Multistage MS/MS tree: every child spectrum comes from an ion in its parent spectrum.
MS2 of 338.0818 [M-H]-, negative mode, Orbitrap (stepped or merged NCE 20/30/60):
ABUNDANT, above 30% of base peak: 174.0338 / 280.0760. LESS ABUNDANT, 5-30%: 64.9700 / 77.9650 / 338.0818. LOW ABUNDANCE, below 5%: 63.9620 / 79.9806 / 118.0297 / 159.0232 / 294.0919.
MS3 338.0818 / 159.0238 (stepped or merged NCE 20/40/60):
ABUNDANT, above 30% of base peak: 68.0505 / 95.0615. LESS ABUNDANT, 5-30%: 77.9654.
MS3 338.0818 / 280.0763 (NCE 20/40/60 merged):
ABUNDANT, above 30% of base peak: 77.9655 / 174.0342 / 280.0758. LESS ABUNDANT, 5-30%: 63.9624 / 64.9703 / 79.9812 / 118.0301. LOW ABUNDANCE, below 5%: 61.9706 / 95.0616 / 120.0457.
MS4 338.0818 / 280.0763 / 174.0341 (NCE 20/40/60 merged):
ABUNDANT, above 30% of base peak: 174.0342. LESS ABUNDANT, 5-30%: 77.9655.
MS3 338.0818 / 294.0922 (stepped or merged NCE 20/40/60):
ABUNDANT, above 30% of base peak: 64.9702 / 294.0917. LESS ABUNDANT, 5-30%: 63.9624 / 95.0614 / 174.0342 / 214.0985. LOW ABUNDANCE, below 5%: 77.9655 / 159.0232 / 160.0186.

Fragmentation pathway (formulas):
C14H16N3O5S-, minus C2H2O2 gives C12H14N3O3S-, minus C7H6O gives C5H8N3O2S-
C14H16N3O5S-, minus CO2 gives C13H16N3O3S-
So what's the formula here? C14H17N3O5S. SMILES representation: Cc1cnn(C)c1S(=O)(=O)NCc1cccc(OCC(=O)O)c1.
